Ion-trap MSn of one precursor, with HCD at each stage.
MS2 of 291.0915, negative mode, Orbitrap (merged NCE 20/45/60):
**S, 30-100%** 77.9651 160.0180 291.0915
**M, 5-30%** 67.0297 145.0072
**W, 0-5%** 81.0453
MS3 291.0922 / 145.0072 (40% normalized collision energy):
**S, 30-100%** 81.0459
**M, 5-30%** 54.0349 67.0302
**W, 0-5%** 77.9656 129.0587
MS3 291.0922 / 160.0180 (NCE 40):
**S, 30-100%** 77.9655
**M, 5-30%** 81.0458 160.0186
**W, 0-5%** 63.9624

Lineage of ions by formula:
C13H15N4O2S-, minus C9H10N2 gives C4H5N2O2S-
C13H15N4O2S-, minus C9H9N gives C4H6N3O2S-
How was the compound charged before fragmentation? [M-H]-. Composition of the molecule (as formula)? C13H16N4O2S. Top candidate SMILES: c1ccc2c(c1)C(N)C(NS(=O)(=O)c1cn(C)cn1)C2.
